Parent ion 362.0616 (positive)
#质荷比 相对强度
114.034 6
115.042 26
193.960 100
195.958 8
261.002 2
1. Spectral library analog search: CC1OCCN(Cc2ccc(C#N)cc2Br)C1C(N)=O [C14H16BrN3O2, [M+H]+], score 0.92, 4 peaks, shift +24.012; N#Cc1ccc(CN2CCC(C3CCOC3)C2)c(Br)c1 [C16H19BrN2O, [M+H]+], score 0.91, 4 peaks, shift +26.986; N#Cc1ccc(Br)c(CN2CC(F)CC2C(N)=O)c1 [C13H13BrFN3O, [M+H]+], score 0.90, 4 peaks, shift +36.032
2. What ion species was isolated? [M+H]+
3. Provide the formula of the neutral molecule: C15H16BrN5O
4. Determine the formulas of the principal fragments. 193.960 C8H5BrN+; 115.042 C8H5N+; 114.034 C8H4N+
5. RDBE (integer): 10
6. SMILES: COC1CC(c2ncn[nH]2)N(Cc2ccc(C#N)cc2Br)C1
7. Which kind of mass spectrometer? Bruker timsTOF Pro 2
8. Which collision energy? 60 eV
9. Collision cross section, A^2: 172.5
